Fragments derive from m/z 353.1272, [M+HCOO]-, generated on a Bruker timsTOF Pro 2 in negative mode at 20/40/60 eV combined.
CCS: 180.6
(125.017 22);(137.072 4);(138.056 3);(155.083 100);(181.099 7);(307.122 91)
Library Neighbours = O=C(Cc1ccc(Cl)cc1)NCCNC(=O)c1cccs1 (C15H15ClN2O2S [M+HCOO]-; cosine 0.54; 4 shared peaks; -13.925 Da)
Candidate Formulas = C16H21ClN2O2 (-0.5 ppm), C13H24O6S (-1.2 ppm), C9H20F4N4OS (-1.3 ppm), C13H22ClFN2O3 (-4.2 ppm), C11H21FN4O3S (-9.2 ppm); 34 CHNOPSFCl formulas within 10 ppm
Formula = C16H21ClN2O2
Fragments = 307.122 C16H20ClN2O2-; 181.099 C9H13N2O2-; 155.083 C7H11N2O2-; 137.072 C7H9N2O-; 125.017 C7H6Cl-
Smiles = CC(Cc1ccccc1Cl)NC(=O)CNC(=O)C1CC1C
